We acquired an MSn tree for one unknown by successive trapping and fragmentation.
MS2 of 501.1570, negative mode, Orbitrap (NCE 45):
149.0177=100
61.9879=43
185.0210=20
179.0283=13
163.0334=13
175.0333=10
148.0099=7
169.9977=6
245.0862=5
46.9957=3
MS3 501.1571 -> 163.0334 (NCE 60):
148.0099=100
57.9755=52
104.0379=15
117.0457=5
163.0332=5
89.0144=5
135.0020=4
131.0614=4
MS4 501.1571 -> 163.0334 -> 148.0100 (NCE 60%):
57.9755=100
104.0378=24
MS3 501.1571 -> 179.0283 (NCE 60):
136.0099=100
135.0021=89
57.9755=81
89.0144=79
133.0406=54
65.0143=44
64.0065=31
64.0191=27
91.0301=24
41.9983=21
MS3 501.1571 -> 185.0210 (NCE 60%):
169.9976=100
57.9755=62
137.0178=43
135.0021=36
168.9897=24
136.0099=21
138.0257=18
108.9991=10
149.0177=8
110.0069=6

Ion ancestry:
C23H29N6OS3- -(C15H22N4OS2)-> C8H7N2S- -(CH3)-> C7H4N2S-
C23H29N6OS3- -(C15H22N4S2)-> C8H7N2OS-
C23H29N6OS3- -(C16H20N4OS)-> C7H9N2S2-
Adduct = [M-H]-
Formula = C23H30N6OS3
Class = Amino acids, peptides, and analogues
Smiles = CSc1cc(C)nc(SC)c1NC(=O)CN1CCN(CCSc2nc3ccccc3[nH]2)CC1
